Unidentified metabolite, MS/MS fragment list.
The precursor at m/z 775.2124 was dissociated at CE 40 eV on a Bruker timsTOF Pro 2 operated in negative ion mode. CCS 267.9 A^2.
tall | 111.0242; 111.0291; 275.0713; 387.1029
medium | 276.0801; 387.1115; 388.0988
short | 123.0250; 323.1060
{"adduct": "[2M-H]-", "neutral_mass": "388.1104", "precursor_ion": "C32H41F2N4O12S2-", "fragments": "387.1029 C16H20FN2O6S-; 123.0250 C7H4FO-", "formula": "C16H21FN2O6S", "rdbe": "7", "groups": "carboxylic acid, amide, sulfonamide, benzene ring, piperidine, aryl fluoride", "smiles": "C(C(=O)O)N(C(=O)COc1ccccc1F)C1CCN(S(C)(=O)=O)CC1"}
